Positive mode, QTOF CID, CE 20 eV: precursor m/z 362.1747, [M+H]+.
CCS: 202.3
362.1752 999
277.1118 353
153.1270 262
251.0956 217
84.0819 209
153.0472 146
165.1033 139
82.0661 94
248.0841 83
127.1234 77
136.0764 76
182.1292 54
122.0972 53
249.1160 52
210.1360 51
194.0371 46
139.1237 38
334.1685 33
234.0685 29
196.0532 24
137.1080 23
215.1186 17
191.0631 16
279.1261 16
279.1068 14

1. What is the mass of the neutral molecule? 361.1669
2. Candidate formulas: C15H27N3O5S (+0.8 ppm), C18H24ClN5O (+1.3 ppm), C13H29F2N3O2S2 (+1.4 ppm), C18H23F4NO2 (+2.6 ppm); 61 CHNOPSFCl formulas within 10 ppm
3. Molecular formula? C18H24ClN5O
4. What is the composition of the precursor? C18H25ClN5O+
5. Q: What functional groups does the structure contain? amide; secondary amine; benzene ring; piperidine; aryl chloride
6. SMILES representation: Cc1c(C(=O)NC(C)(C)c2cccc(Cl)c2)nnn1C1CCNCC1
